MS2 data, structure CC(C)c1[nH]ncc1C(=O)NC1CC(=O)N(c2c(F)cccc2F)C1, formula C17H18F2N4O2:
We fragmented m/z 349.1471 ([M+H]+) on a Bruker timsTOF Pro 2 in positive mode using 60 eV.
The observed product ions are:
[140.0311,999] (C7H4F2N+); [148.0561,240] (C9H7FN+); [168.0625,229] (C9H8F2N+); [120.0247,175] (C7H3FN+); [196.0572,137] (C10H8F2NO+); [137.0716,131]; [127.0355,81] (C7H5F2+); [148.0309,71]; [128.0493,71]; [141.0513,54]; [113.0200,52] (C6H3F2+); [121.0438,51]; [128.0313,49] (C6H4F2N+); [153.0386,36] (C8H5F2N+); [101.0388,34]
Collision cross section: 182.3
